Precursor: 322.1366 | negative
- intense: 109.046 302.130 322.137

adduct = [M-H]-
candidate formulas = C19H18FN3O (+1.5 ppm), C8H21ClF3N7O (-2.9 ppm), C16H22FN3OS (-8.9 ppm); 36 CHNOPSFCl formulas within 10 ppm
formula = C19H18FN3O
neutral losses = FH (hydrogen fluoride) to 302.130
smiles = c1(C)ccc(-n2nc(C)cc2NC(=O)Cc2ccccc2F)cc1
name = 2-(2-fluorophenyl)-N-[3-methyl-1-(4-methylphenyl)-1H-pyrazol-5-yl]acetamide
instrument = Bruker timsTOF Pro 2
collision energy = 20 eV
ccs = 181.6
